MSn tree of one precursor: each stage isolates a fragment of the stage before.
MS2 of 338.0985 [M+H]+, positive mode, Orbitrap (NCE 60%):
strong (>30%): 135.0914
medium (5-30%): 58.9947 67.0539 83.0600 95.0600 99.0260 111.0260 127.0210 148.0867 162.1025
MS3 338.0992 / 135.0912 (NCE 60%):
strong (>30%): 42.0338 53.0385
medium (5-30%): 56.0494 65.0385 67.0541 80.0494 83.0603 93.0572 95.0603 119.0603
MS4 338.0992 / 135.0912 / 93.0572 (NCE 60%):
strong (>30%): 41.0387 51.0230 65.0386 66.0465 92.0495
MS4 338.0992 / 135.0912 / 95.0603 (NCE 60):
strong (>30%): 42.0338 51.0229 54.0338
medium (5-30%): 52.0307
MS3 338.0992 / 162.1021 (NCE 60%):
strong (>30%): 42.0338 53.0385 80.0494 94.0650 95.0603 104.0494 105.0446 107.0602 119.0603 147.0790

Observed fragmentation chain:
C15H20N3O2S2+, minus C7H9NO2S2 gives C8H11N2+, minus C2H4N gives C6H7N+
C15H20N3O2S2+, minus C7H9NO2S2 gives C8H11N2+, minus C3H4 gives C5H7N2+
C15H20N3O2S2+, minus C6H8O2S2 gives C9H12N3+
State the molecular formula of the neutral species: C15H19N3O2S2. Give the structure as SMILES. Cc1cc(C)sc1S(=O)(=O)N1CCC=C(c2cnn(C)c2)C1.
